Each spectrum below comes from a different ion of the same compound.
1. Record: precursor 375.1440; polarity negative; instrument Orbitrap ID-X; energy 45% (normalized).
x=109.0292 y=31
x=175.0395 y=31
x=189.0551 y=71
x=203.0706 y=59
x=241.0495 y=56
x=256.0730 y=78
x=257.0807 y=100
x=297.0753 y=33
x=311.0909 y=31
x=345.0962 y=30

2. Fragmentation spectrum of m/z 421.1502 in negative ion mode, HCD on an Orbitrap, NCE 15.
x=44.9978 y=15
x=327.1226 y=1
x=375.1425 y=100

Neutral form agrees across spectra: 376.1513 from 375.1440 as [M-H]-; 376.1520 from 421.1502 as [M+HCOO]-.
Proposed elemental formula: C20H24O7
Compound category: 9,9p-dihydroxyaryltetralin lignans
Deduced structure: COc1cc(C2c3cc(O)c(OC)cc3CC(O)(CO)C2CO)ccc1O
Molecule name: Cycloolivil
